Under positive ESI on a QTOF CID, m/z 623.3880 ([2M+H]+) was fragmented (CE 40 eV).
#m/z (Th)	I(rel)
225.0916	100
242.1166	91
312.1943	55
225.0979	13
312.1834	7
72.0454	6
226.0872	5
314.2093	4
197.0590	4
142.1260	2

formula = C20H25NO2
groups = amide; benzene ring
smiles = CCC(C)(C)NC(=O)CCOc1ccccc1-c1ccccc1
